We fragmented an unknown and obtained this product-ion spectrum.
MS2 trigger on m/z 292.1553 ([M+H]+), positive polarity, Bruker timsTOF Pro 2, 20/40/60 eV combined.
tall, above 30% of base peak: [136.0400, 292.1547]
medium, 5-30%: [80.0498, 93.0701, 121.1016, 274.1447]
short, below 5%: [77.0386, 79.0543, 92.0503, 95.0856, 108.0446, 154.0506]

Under [M+H]+, neutral M equals 292.1553 - 1.0073 = 291.1480 Da.
Candidates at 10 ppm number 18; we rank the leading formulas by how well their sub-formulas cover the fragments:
C16H21NO4 +3.3 ppm, 100%
C7H20F3N7S +9.4 ppm, 72%
C9H21N7O2S +1.0 ppm, 36%
C10H22N5O3P +6.9 ppm, 36%
Peak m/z 274.1447 is consistent with C16H20NO3+, a subformula of C16H21NO4 but not of C7H20F3N7S.
C16H21NO4 accounts for the largest share of fragment intensity and is selected (+3.3 ppm, RDBE 7).
Product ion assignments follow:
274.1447 C16H20NO3+, loss of water (H2O)
154.0506 C7H8NO3+, loss of C9H14O
136.0400 C7H6NO2+, loss of C9H16O2
121.1016 C9H13+, loss of C7H9NO4
108.0446 C6H6NO+, loss of C10H16O3
93.0701 C7H9+, loss of C9H13NO4
80.0498 C5H6N+, loss of C11H16O4
79.0543 C6H7+, loss of C10H15NO4
Structural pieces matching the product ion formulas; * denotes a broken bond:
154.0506 *Nc1ccc(C(=O)O)c(O)c1
108.0446 *Nc1ccc(*)c(O)c1
Identified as O=C(CCC1CCCCC1)Nc1ccc(C(=O)O)c(O)c1 (molecular formula C16H21NO4).
